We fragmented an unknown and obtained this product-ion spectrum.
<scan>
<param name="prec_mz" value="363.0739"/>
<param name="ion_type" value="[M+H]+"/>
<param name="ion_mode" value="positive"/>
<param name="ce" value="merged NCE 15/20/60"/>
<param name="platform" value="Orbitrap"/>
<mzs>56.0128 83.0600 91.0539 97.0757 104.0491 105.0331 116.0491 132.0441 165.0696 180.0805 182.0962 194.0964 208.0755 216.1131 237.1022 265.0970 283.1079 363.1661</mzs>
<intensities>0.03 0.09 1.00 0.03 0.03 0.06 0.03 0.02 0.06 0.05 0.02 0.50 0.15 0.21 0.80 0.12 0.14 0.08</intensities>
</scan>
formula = C16H15N2O6P
smiles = O=C1NC(c2ccccc2)(c2ccccc2)C(=O)N1COP(=O)(O)O
name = Fosphenytoin
